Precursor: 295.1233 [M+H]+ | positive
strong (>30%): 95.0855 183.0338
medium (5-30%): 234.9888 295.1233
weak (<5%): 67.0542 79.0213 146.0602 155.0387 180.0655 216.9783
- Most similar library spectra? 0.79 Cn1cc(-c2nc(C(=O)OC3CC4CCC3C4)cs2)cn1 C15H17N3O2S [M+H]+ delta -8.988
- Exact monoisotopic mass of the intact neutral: 294.1150
- Identify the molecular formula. C13H18N4O2S
- Top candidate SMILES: CC1CC(Nc2ncc3c(n2)SCC(=O)N3)CCC1O
- Instrument: Orbitrap ID-X
- Collision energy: NCE 30%
